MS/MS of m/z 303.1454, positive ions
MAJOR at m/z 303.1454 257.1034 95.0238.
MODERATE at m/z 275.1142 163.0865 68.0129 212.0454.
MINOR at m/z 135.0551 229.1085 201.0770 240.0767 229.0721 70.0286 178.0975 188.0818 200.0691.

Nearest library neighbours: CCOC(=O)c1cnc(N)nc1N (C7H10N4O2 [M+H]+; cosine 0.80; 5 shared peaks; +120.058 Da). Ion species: [M+H]+. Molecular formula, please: C15H18N4O3. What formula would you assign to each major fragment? 275.1142 C13H15N4O3+, 257.1034 C13H13N4O2+, 229.1085 C12H13N4O+, 212.0454 C11H6N3O2+, 135.0551 C7H7N2O+. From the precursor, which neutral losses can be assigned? C2H4 (ethylene) to 275.1142, C2H6O (ethanol) to 257.1034. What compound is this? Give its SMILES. CCOC(=O)c1cnc(Nc2ccc(OCC)cc2)nc1N. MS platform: Orbitrap ID-X. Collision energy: stepped or merged NCE 20/45/60.
